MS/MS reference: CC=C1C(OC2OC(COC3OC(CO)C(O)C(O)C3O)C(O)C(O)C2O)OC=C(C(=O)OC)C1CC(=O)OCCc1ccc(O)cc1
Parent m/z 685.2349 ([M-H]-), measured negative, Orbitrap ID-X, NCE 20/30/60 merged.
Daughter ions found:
mz_array = [59.013, 67.019, 68.998, 89.024, 101.024, 111.008, 127.040, 139.003, 179.056, 259.096, 291.086, 361.128];
intensity_array = [13, 13, 30, 11, 66, 22, 22, 13, 10, 36, 100, 43];
